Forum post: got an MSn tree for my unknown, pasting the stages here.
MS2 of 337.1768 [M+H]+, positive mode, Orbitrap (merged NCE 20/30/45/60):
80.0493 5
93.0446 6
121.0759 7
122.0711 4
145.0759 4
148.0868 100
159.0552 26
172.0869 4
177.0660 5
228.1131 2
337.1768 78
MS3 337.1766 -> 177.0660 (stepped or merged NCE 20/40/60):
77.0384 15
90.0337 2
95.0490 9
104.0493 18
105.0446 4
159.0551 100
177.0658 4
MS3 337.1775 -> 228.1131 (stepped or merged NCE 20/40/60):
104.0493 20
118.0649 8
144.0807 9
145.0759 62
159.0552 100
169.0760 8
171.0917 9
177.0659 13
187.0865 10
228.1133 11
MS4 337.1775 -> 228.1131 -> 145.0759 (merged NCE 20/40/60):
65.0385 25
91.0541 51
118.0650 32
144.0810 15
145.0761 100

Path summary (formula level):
C18H21N6O+ -(C5H7N3)-> C13H14N3O+
Q: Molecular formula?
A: C18H20N6O
Q: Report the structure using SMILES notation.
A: Cc1ccc(N2CC(N(C)C(=O)c3nn(C)c4ccccc34)C2)nn1
Q: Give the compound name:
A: N,1-dimethyl-N-[1-(6-methylpyridazin-3-yl)azetidin-3-yl]-1H-indazole-3-carboxamide
